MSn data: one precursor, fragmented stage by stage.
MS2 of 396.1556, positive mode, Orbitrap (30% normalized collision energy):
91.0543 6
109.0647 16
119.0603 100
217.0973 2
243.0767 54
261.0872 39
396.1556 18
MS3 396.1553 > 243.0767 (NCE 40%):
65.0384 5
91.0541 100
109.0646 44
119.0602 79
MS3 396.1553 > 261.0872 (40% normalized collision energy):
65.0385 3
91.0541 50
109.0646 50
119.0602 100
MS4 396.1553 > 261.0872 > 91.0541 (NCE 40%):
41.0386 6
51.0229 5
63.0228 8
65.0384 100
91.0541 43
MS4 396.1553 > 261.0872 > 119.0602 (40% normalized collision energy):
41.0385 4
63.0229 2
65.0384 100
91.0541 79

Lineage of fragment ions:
C21H22N3O5+ -(C8H11NO2)-> C13H11N2O3+
Q: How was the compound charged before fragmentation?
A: [M+H]+
Q: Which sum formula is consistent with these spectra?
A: C21H21N3O5
Q: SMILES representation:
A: COc1cc(NC(=O)c2nn(-c3ccc(C)cc3)c(=O)cc2OC)cc(OC)c1
